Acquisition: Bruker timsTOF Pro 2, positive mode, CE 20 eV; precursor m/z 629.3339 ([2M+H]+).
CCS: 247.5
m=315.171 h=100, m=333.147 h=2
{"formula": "C18H22N2O3", "fragments": "315.171 C18H23N2O3+"}
